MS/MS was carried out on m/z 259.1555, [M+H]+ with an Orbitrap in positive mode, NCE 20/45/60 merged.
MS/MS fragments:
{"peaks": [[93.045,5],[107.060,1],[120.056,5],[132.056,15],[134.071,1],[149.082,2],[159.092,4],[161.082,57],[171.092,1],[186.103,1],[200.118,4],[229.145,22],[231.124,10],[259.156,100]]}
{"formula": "C14H18N4O", "smiles": "c1(N2CCC3(CCO3)CC2)nc(C)nc2[nH]ccc12"}
